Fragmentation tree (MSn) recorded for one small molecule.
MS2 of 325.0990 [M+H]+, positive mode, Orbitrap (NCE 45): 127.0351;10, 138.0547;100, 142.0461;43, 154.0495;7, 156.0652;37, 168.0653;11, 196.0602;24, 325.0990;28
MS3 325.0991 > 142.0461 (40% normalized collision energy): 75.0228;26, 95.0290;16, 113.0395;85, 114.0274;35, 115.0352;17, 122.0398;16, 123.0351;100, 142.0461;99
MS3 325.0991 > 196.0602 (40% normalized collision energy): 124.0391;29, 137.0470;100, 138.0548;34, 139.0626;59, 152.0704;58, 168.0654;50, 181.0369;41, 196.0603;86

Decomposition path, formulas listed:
C15H15F2N2O4+ -(C8H9NO4)-> C7H6F2N+
C15H15F2N2O4+ -(C6H5F2N)-> C9H10NO4+
Formula: C15H14F2N2O4
Smiles: COc1cn(CC(=O)Nc2ccc(F)cc2F)c(CO)cc1=O
